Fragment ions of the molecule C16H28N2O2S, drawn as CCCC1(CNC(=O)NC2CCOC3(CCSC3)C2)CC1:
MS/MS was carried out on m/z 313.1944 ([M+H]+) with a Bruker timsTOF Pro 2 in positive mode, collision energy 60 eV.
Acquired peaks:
High at m/z 111.0268	105.0701	103.0547	97.0111	93.0704	91.0548	79.0549	77.0392.
Mid at m/z 114.1287	113.0424	99.0264	94.0656	87.0266	85.0115	78.0475	74.0605.
CCS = 177.8
